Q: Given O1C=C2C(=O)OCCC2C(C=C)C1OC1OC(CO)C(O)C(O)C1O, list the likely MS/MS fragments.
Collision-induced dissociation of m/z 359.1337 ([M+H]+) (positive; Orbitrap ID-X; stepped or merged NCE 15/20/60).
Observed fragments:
high, 30-100% at m/z 197.081.
mid, 5-30% at m/z 97.028	127.039	179.071.
low, 0-5% at m/z 85.028	95.049	99.044	111.080.
